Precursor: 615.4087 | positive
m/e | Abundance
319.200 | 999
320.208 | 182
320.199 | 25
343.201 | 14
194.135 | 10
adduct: [2M+Na]+
formula: C16H28N2O3
instrument: Bruker timsTOF Pro 2
collision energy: 60 eV
ccs: 259.8
